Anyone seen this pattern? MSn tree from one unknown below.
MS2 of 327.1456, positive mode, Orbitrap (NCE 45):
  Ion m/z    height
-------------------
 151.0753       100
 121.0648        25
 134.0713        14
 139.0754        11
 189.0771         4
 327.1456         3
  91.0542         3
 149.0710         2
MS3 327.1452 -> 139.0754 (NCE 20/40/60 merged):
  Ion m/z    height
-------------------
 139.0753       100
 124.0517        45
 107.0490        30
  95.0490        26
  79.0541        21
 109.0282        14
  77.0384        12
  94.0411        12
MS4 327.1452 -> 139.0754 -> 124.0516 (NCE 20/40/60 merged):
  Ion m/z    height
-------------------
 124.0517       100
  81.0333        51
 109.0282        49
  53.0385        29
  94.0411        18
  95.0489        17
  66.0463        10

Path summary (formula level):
C17H19N4O3+ -(C9H8N4O)-> C8H11O2+ -(CH3)-> C7H8O2+
1. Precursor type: [M+H]+
2. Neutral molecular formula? C17H18N4O3
3. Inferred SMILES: COc1ccc(CNC(=O)c2ccc3nc(C)cn3n2)c(OC)c1
4. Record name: N-[(2,4-dimethoxyphenyl)methyl]-2-methylimidazo[1,2-b]pyridazine-6-carboxamide
